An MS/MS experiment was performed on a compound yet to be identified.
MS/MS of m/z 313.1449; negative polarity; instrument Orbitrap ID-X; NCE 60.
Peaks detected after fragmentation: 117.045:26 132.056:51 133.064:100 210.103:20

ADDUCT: [M-H]-
FORMULA: C20H18N4
GROUPS: aniline nitrogen, benzene ring, imidazole, pyrimidine
SMILES: Cc1cc(C)n2c(Nc3ccccc3)c(-c3ccccc3)nc2n1
